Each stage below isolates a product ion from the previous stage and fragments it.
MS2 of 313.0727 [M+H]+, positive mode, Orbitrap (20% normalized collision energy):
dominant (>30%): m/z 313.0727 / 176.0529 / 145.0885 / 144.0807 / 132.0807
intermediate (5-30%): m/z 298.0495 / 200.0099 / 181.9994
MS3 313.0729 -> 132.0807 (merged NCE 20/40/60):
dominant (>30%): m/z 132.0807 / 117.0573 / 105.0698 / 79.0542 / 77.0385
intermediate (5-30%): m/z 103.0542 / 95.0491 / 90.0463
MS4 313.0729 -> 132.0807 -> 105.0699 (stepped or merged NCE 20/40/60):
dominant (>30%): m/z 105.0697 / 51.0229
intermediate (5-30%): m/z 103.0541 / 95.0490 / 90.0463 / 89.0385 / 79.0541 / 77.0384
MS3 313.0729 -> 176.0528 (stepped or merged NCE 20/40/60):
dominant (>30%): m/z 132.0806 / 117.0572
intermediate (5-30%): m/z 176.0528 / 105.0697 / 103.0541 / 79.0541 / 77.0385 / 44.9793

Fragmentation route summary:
C13H12F3N4S+ -(C4H2F3N3S)-> C9H10N+ -(CHN)-> C8H9+
C13H12F3N4S+ -(C3H2F3N3)-> C10H10NS+
Formula	C13H11F3N4S
Smiles	FC(F)(F)c1nnc2n1N=C(c1ccc(C)cc1C)CS2
Name	6-(2,4-dimethylphenyl)-3-(trifluoromethyl)-7H-[1,2,4]triazolo[3,4-b][1,3,4]thiadiazine
